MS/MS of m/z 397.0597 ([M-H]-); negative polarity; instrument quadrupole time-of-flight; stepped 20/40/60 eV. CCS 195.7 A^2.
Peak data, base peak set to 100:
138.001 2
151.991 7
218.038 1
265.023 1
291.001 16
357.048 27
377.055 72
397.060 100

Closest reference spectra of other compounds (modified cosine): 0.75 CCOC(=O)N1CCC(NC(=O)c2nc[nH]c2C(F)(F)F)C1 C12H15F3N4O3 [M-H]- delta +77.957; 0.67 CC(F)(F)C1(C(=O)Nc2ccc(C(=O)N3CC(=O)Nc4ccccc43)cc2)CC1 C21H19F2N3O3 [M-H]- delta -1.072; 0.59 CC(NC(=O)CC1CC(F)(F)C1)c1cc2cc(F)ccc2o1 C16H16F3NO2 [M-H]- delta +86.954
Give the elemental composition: C18H17ClF2N2O2S
Peak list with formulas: 377.055 C18H15ClFN2O2S-, 357.048 C18H14ClN2O2S-, 291.001 C13H8ClN2O2S-, 151.991 C7H3ClNO-
Predicted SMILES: CC(F)(F)C1(C(=O)Nc2ccc(Cl)c(C(=O)NCc3cccs3)c2)CC1
